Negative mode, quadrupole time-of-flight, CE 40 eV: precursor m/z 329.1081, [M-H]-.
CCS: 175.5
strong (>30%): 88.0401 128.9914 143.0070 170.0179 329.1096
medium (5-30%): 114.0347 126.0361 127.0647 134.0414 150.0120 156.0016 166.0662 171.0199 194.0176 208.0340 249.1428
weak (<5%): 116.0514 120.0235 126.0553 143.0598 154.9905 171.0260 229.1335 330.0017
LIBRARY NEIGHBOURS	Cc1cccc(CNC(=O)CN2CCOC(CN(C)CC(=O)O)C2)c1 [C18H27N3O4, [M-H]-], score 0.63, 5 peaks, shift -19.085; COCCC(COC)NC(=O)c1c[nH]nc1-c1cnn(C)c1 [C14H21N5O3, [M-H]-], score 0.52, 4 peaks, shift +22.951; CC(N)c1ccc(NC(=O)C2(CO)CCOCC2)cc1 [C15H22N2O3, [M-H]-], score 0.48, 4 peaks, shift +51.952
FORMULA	C15H20ClFN2O3
FRAGMENTS	170.0179 C8H6ClFN-; 143.0070 C7H5ClF-; 88.0401 C3H6NO2-
RDBE	6
SMILES	CN(CC(=O)O)CC1CN(Cc2ccc(Cl)c(F)c2)CCO1
